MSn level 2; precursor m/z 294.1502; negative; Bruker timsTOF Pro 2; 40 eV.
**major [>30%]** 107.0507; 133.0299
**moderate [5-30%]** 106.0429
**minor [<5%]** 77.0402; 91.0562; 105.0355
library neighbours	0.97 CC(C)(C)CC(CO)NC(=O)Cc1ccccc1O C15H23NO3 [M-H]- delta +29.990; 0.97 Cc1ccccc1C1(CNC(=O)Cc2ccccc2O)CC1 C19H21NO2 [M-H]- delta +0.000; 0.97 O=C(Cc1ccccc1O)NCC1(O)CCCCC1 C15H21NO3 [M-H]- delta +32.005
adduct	[M-H]-
formula	C19H21NO2
precursor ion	C19H20NO2-
smiles	O=C(Cc1ccccc1O)NC(Cc1ccccc1)C1CC1
name	N-(1-cyclopropyl-2-phenylethyl)-2-(2-hydroxyphenyl)acetamide
